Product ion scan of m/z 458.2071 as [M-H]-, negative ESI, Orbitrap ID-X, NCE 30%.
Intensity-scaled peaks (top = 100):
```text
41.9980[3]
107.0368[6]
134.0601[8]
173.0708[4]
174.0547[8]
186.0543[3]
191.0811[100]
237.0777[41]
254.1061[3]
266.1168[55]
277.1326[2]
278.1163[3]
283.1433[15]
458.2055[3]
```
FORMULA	C27H29N3O4
SMILES	CCOc1ccc(NC(=O)C(Cc2ccccc2)NC(=O)CNC(=O)c2ccc(C)cc2)cc1
